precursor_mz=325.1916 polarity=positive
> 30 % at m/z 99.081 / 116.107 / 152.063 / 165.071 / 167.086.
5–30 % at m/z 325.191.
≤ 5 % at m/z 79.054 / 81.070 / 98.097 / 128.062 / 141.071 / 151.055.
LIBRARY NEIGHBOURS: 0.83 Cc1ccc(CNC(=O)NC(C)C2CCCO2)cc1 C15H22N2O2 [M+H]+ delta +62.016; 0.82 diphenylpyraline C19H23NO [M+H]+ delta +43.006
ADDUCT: [M+H]+
NEUTRAL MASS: 324.1838
CANDIDATE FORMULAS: C20H24N2O2 (+1.7 ppm), C18H29O3P (-3.4 ppm), C12H28N4O4S (+3.7 ppm), C15H25ClN6 (+4.3 ppm), C16H20N8 (+10.0 ppm); 27 CHNOPSFCl formulas within 10 ppm
FORMULA: C20H24N2O2
GROUPS: urea; benzene ring
SMILES: CC(NC(=O)NC(c1ccccc1)c1ccccc1)C1CCCO1
INSTRUMENT: Bruker timsTOF Pro 2
COLLISION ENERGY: stepped 20/40/60 eV
CCS: 178.4
